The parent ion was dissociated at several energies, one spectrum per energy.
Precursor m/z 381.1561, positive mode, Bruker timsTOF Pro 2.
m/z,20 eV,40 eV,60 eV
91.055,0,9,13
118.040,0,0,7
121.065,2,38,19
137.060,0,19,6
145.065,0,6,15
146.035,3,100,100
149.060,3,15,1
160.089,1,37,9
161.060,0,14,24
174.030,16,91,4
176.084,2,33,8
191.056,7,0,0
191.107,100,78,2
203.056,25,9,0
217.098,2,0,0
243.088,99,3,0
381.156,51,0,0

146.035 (C7H4N3O+) becomes the base peak at high energy, while 191.107 (C12H15O2+) holds that role at low energy.
Precursor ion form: [M+H]+
Major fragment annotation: 243.088 C12H11N4O2+, 203.056 C9H7N4O2+, 191.107 C12H15O2+, 174.030 C8H4N3O2+, 161.060 C10H9O2+, 149.060 C9H9O2+, 146.035 C7H4N3O+, 145.065 C10H9O+
Determine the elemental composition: C20H20N4O4
Report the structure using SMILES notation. COc1ccc(OC)c(C2CCCN2C(=O)c2cc3c(=O)[nH]cnc3cn2)c1
